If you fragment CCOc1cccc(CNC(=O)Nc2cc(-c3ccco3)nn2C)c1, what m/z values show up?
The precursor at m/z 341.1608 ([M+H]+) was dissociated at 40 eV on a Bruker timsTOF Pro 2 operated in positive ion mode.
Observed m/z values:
92.050 11 C6H6N+
119.061 54 C7H7N2+
121.040 7
135.081 8 C9H11O+
136.087 48 C7H10N3+
162.067 65 C8H8N3O+
164.082 100 C8H10N3O+
190.062 92 C9H8N3O2+
CCS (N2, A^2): 184.3
